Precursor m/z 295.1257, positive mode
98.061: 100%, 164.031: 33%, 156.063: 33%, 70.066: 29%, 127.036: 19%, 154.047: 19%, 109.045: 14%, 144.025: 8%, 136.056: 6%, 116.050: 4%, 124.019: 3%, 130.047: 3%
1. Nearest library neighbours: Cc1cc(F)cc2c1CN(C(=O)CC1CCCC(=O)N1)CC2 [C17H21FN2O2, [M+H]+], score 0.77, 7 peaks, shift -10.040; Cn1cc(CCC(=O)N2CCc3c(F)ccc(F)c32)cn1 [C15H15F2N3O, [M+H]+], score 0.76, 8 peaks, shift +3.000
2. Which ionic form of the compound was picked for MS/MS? [M+H]+
3. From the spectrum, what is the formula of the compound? C15H16F2N2O2
4. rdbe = 8
5. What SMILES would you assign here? O=C1CCCC(CC(=O)N2CCc3c(F)cc(F)cc32)N1
6. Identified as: 6-[2-(4,6-difluoro-2,3-dihydro-1H-indol-1-yl)-2-oxoethyl]piperidin-2-one
7. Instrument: Bruker timsTOF Pro 2
8. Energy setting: 60 eV
9. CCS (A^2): 170.6
